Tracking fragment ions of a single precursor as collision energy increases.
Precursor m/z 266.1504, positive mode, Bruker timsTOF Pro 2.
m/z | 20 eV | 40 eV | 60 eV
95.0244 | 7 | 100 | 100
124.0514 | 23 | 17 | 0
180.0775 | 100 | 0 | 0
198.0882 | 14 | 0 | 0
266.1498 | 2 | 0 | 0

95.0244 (C4H3N2O+) becomes the base peak at high energy, while 180.0775 (C8H10N3O2+) holds that role at low energy.
ADDUCT	[M+H]+
FRAGMENTS	198.0882 C8H12N3O3+; 180.0775 C8H10N3O2+; 124.0514 C5H6N3O+; 95.0244 C4H3N2O+
FORMULA	C13H19N3O3
SMILES	c1(C(=O)NCC(C)C(=O)O)ccnn1C1CCCC1
NAME	3-[(1-cyclopentyl-1H-pyrazol-5-yl)formamido]-2-methylpropanoic acid
